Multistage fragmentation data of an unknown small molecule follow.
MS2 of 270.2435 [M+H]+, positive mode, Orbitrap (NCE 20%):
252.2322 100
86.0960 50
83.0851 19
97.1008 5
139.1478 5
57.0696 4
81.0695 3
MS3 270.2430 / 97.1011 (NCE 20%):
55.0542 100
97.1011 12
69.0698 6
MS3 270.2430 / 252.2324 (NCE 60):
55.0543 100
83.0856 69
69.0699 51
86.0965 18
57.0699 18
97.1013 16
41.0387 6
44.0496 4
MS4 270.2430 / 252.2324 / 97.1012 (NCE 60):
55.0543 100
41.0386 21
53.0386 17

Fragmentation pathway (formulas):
C16H32NO2+, minus C9H19NO2 gives C7H13+
C16H32NO2+, minus H2O gives C16H30NO+, minus C9H17NO gives C7H13+
Formula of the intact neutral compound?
C16H31NO2
Assigned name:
4-butyl-N-(2-hydroxy-2-methylbutyl)cyclohexane-1-carboxamide
Q: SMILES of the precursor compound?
CCCCC1CCC(C(=O)NCC(C)(O)CC)CC1
